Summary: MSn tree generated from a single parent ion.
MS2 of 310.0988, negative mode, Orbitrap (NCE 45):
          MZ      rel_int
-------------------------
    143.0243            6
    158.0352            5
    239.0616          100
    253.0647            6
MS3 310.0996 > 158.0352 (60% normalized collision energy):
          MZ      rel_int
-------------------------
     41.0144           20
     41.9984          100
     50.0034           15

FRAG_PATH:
C17H13FN3O2- -(C9H9FO)-> C8H4N3O-
Which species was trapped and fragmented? [M-H]-. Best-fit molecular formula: C17H14FN3O2. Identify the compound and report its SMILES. CCc1nnc(-c2ccc(NC(=O)c3ccc(F)cc3)cc2)o1.
